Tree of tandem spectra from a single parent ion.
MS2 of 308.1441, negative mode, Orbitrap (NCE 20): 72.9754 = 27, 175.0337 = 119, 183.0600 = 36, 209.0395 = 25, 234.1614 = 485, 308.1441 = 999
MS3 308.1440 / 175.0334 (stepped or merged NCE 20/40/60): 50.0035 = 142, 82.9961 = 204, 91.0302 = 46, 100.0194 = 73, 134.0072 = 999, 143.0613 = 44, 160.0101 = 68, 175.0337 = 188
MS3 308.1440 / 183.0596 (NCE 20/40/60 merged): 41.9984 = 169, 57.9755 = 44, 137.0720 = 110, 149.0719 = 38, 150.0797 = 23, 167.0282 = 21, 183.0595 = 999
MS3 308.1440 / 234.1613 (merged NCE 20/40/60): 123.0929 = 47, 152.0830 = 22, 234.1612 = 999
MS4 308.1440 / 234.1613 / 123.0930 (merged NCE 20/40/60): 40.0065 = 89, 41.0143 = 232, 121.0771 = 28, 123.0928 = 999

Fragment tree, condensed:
C15H22N3O2S-, minus C6H15NO2 gives C9H7N2S-
C15H22N3O2S-, minus C7H11NO gives C8H11N2OS-
- State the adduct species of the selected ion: [M-H]-
- MolecularFormula: C15H23N3O2S
- Translate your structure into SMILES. C1(NC(=O)CSc2nc(=O)c(CC)c(C)[nH]2)CCCCC1
